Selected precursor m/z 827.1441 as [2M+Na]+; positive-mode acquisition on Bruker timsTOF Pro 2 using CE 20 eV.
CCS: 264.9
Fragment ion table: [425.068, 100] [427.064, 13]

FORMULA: C23H15ClN2O3
